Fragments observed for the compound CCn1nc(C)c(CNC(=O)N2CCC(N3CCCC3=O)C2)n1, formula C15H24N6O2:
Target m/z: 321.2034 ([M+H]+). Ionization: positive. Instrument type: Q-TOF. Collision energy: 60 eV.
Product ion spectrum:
86.0600 (547, C4H8NO+), 96.0563 (976, C4H6N3+), 110.0974 (462, C7H12N+), 124.0876 (621, C6H10N3+), 126.0912 (580, C7H12NO+), 127.0874 (412, C6H11N2O+), 138.0924 (523, C8H12NO+), 155.1185 (999, C8H15N2O+)
Collision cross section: 248.3
